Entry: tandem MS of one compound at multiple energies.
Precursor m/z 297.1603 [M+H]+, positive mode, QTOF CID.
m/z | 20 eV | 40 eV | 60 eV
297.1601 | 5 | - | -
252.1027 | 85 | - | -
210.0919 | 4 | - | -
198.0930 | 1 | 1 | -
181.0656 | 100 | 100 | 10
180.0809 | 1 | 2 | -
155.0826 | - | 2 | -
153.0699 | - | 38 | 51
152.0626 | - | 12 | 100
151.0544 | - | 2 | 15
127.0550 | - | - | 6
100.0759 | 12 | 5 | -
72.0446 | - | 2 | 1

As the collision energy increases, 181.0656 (C13H9O+) gives way to 152.0626 (C12H8+) as the dominant ion.
Which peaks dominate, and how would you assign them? 252.1027 C16H14NO2+, 181.0656 C13H9O+, 153.0699 C12H9+, 152.0626 C12H8+, 151.0544 C12H7+, 100.0759 C5H10NO+
Based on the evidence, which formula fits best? C18H20N2O2
Which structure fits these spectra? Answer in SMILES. CN(C)C(=O)CCNC(=O)c1ccc(-c2ccccc2)cc1
